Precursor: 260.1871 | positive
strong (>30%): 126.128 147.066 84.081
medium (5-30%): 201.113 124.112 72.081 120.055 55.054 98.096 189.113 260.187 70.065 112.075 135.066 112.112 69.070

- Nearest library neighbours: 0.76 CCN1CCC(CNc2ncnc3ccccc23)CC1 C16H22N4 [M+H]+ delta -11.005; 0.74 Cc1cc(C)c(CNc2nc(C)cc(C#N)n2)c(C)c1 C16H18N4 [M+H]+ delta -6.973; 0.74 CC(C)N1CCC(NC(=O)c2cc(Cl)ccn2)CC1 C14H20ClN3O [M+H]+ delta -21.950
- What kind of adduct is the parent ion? [M+H]+
- Possible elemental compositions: C14H21N5 (+0.5 ppm), C11H22FN5O (-3.9 ppm)
- Provide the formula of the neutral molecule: C14H21N5
- Determine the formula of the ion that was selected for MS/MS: C14H22N5+
- Top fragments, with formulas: 147.066 C7H7N4+, 126.128 C8H16N+, 84.081 C5H10N+
- Which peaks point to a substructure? 70.065 = pyrrolinium (proline/pyrrolidine immonium)
- Tentative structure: CCCN1CCC(CNc2nccc3[nH]cnc23)C1
- Which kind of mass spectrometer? Orbitrap ID-X
- Collision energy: 45% (normalized)
